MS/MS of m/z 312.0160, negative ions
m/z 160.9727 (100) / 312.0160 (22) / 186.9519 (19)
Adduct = [M-H]-
Formula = C13H12FNO3S2
Precursor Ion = C13H11FNO3S2-
Groups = amide, sulfone, benzene ring, thiophene, aryl fluoride
Smiles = C(=O)(CS(=O)(=O)c1cccs1)Nc1cc(F)ccc1C
Instrument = Orbitrap ID-X
Collision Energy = NCE 20%
